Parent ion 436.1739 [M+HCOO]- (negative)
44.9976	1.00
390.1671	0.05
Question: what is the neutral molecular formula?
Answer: C20H21N7O2
Question: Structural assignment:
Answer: C1CC(N2CC(=O)N(c3ccccc3)C2=O)CCN1c1ncnc2ncn(C)c12
Question: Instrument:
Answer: Orbitrap ID-X
Question: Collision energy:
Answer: 20% (normalized)
